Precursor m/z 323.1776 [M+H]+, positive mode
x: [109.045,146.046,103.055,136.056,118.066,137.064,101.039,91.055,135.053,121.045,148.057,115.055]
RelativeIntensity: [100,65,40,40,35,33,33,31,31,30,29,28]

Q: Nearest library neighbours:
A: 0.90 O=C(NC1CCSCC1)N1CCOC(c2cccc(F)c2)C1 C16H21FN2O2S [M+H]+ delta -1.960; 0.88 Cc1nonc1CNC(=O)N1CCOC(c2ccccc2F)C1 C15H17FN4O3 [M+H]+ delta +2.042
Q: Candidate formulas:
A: C17H23FN2O3 (+3.3 ppm), C12H23F5N2O2 (+7.3 ppm), C22H23FO (-9.2 ppm); 30 CHNOPSFCl formulas within 10 ppm
Q: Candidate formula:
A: C17H23FN2O3
Q: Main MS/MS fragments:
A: 136.056 C8H7FN+; 109.045 C7H6F+; 103.055 C8H7+
Q: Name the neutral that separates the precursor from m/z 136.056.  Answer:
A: C9H17NO3
Q: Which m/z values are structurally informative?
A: 109.045 = fluorobenzyl; 91.055 = benzyl/tropylium
Q: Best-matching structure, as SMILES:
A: O=C(NCC1CCOCC1)N1CCOC(c2cccc(F)c2)C1
Q: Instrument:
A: Bruker timsTOF Pro 2
Q: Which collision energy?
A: 60 eV
